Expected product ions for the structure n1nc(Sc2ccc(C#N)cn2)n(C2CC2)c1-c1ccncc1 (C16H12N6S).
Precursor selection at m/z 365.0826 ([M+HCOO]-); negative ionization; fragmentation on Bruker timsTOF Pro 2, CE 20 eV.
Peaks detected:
(119.026, 3);(175.051, 2);(176.014, 6);(217.055, 100) C10H9N4S-;(321.094, 21) C16H13N6S-.
Ion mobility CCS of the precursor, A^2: 180.5
